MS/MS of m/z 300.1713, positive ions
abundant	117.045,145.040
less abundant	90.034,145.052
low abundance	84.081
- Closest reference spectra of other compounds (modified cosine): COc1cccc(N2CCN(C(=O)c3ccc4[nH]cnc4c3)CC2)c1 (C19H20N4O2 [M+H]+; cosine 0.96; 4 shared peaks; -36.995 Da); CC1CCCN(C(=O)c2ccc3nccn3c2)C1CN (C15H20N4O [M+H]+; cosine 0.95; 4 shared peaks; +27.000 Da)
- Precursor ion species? [M+H]+
- Possible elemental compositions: C14H22FN3O3 (-1.7 ppm), C17H21N3O2 (+2.2 ppm), C15H26NO3P (-3.4 ppm), C10H18FN9O (+7.3 ppm); 22 CHNOPSFCl formulas within 10 ppm
- Assigned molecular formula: C17H21N3O2
- Which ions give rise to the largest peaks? 145.040 C8H5N2O+, 117.045 C7H5N2+, 90.034 C6H4N+
- 2D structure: O=C(c1cccc2[nH]cnc12)N1CCCC(OCC2CC2)C1
- Which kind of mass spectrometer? Bruker timsTOF Pro 2
- CE: 60 eV
- Collision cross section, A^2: 168.9
